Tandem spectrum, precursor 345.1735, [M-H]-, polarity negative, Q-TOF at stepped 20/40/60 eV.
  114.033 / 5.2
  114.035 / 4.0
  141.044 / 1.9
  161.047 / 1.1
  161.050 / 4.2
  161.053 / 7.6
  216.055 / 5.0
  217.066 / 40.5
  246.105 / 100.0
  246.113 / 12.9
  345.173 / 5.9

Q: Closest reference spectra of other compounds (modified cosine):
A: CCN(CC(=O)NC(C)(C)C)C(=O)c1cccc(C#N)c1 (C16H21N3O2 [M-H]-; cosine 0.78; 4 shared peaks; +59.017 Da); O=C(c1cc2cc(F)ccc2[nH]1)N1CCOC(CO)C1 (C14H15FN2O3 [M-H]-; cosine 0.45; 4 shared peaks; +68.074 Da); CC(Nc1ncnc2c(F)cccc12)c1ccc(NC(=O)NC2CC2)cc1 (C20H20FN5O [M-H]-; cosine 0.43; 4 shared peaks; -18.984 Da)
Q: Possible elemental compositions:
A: C10H25ClF2N8O (0.0 ppm), C18H23FN4O2 (+0.8 ppm), C13H23F5N4O (+4.5 ppm), C13H29F2N2O4P (-7.3 ppm), C11H28FN4O5P (+7.6 ppm); 42 CHNOPSFCl formulas within 10 ppm
Q: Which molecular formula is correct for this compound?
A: C18H23FN4O2
Q: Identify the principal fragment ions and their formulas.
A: 246.105 C13H13FN3O-, 161.053 C9H6FN2-
Q: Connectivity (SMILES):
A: CCN(CC(=O)NC(C)(C)C)C(=O)c1ccc(-n2cccn2)c(F)c1
